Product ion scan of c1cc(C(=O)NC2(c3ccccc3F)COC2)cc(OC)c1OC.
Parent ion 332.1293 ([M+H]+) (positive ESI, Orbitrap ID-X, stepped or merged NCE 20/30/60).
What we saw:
Abundant, >30%: [165.0545,332.1293]
Less abundant, 5-30%: [79.0538,94.0409,95.0487,103.0538,109.0446,122.0358,123.0602,124.0515,151.0553,155.0698,164.0705]
Low abundance, <5%: [66.0461,77.0382,109.0644]
